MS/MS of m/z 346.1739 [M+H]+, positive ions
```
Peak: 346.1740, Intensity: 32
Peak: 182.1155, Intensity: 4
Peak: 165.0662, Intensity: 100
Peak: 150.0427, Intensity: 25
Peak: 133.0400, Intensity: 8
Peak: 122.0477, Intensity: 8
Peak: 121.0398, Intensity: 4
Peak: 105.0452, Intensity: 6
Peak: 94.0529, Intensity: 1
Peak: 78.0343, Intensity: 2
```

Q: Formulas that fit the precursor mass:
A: C16H22F3N3O2 (+0.6 ppm), C17H26F2NO2P (-0.9 ppm), C10H24FN5O7 (+1.9 ppm), C10H27N5O6S (-4.6 ppm); 46 CHNOPSFCl formulas within 10 ppm
Q: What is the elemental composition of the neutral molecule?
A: C16H22F3N3O2
Q: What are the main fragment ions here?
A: 165.0662 C8H9N2O2+; 150.0427 C7H6N2O2+; 133.0400 C7H5N2O+; 122.0477 C6H6N2O+; 105.0452 C6H5N2+
Q: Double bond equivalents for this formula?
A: 6
Q: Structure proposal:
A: O=C(Nc1ccc(OC)nc1C)N1CCC(C(F)(F)F)C(C)(C)C1
Q: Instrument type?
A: Bruker timsTOF Pro 2
Q: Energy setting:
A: 20/40/60 eV combined
Q: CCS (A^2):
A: 180.8
